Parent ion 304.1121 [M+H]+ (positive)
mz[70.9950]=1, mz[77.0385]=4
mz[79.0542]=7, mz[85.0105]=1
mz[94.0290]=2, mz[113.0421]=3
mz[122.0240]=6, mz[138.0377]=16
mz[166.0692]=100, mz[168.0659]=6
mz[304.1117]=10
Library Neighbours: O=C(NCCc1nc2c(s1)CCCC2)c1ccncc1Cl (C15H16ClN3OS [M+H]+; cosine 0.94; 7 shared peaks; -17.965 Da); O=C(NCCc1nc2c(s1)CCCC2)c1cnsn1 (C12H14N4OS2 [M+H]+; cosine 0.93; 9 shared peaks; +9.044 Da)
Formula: C15H17N3O2S
Fragments: 166.0692 C9H12NS+; 138.0377 C7H8NS+; 122.0240 C6H4NO2+
Smiles: n1cc(C(=O)NC(C)c2nc3c(s2)CCCC3)ccc1O
Instrument: Bruker timsTOF Pro 2
Collision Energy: 20/40/60 eV combined
Ccs: 172.4
